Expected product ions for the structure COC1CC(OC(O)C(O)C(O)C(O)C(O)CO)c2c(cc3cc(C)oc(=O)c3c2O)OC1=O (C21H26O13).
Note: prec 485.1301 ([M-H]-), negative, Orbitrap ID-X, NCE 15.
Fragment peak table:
305.065 100 C15H13O7-
273.039 19 C14H9O6-
261.075 10 C14H13O5-
229.050 4 C13H9O4-
485.129 2 C21H25O13-
